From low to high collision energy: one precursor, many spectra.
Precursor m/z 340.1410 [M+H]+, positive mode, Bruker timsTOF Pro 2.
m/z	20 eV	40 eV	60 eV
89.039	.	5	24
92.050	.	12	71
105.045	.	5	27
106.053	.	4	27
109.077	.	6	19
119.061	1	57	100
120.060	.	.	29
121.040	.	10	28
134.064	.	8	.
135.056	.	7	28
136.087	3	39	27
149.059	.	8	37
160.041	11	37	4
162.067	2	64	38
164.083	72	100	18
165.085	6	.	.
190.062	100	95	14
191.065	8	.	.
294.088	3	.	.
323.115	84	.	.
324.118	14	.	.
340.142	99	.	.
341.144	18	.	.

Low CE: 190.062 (C9H8N3O2+) most intense. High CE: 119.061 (C7H7N2+) most intense.
{"fragments": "323.115 C17H15N4O3+; 190.062 C9H8N3O2+; 164.083 C8H10N3O+; 162.067 C8H8N3O+; 160.041 C9H6NO2+; 136.087 C7H10N3+; 135.056 C7H7N2O+; 119.061 C7H7N2+", "formula": "C17H17N5O3", "smiles": "Cn1nc(-c2ccco2)cc1NC(=O)NCc1cccc(C(N)=O)c1"}
